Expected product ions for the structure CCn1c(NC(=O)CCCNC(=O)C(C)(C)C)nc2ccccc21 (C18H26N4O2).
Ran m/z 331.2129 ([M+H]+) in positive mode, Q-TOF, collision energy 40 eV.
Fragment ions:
mz,intensity,formula
86.0604,26,C4H8NO+
134.0720,9,C7H8N3+
135.0809,3,
162.1034,100,C9H12N3+
188.0826,7,C10H10N3O+
229.1454,6,C13H17N4+
230.1291,17,C13H16N3O+
Ion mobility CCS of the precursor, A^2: 181.6
